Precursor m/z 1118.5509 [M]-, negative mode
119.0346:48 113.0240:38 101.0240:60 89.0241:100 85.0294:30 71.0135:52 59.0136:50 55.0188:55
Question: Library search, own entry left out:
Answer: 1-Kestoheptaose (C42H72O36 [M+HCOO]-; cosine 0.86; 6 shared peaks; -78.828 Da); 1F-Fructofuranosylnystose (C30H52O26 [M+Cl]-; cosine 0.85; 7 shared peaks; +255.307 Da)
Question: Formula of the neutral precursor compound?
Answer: C54H86O24
Question: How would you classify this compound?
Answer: Prenol lipids / Terpene glycosides
Question: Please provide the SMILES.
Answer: C12CC(C)(C)CCC1(C(=O)OC1OC(CO)C(O)C(O)C1O)CCC1(C)C2=CCC2C3(C)CCC(OC4OC(C(=O)O)C(OC5OC(CO)C(O)C(O)C5O)C(O)C4OC4OC(CO)C(O)C(O)C4O)C(C)(C)C3CCC21C
Question: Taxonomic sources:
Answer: Polyscias fruticosa
Question: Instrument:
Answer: Orbitrap ID-X, MSn scans merged into one pseudo-MS2
Question: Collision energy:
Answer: NCE 20/30/40/60 merged
